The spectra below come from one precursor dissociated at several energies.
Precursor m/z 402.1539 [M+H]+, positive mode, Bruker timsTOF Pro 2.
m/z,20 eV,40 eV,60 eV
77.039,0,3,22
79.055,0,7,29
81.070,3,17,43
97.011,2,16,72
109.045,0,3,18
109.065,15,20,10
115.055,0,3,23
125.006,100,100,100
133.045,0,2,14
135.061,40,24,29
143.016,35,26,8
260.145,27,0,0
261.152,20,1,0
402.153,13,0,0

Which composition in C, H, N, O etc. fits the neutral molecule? C22H24FNO3S. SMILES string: c1ccc(C2CC2NC(=O)C2(S(=O)(=O)c3ccccc3)CCCCC2)cc1F.
